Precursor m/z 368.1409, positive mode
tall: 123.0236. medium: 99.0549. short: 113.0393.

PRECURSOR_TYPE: [M+H]+
What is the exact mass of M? 367.1332
Elemental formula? C20H18FN3O3
Precursor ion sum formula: C20H19FN3O3+
Predicted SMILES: Cc1cc(NC(=O)C(Cc2ccccc2)NC(=O)c2ccc(F)cc2)no1
Instrument: Orbitrap ID-X
CE: NCE 60
